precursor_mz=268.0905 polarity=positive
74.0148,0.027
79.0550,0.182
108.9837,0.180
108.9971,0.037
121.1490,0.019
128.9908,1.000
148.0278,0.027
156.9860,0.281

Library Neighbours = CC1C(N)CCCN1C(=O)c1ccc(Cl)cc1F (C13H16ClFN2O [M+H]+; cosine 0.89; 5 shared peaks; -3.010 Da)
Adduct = [M+H-NH3]+
Neutral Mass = 284.1092
Candidate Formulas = C14H18ClFN2O (+2.1 ppm), C12H22F2OS2 (+6.2 ppm), C15H13FN4O (+8.6 ppm); 30 CHNOPSFCl formulas within 10 ppm
Formula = C14H18ClFN2O
Smiles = C(N)C(NC(=O)c1ccc(F)cc1Cl)C1CCCC1
Instrument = Bruker timsTOF Pro 2
Collision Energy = 60 eV
Ccs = 154.8
